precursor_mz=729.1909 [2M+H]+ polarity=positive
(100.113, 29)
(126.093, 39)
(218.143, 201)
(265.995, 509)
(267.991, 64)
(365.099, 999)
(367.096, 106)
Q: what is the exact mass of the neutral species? 364.0915. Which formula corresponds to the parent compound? C17H20N2O3S2. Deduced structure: CC1CCCN(C(=O)c2ccc(NS(=O)(=O)c3cccs3)cc2)C1. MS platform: Bruker timsTOF Pro 2. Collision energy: 60 eV. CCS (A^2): 263.8.
